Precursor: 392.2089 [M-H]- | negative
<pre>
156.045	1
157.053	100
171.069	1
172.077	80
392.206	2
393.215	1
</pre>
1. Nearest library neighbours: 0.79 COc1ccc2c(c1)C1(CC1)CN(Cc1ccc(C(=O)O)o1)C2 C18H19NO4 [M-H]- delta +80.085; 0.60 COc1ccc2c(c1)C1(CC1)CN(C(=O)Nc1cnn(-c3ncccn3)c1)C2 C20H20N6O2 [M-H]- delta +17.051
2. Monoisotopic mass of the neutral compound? 393.2165
3. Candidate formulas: C22H27N5O2 (-0.8 ppm), C21H32ClN3O2 (-5.4 ppm), C17H33ClFN5S (+8.3 ppm); 46 CHNOPSFCl formulas within 10 ppm
4. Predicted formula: C22H27N5O2
5. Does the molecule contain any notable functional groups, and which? amide; methoxy; benzene ring; pyridine; piperidine; pyrazole
6. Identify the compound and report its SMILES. Cc1nc2cc(OC)ccc2cc1C(=O)NC1CCCN(c2cc(C)nn2C)C1
7. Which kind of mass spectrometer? Bruker timsTOF Pro 2
8. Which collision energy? 40 eV
9. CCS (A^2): 219.3
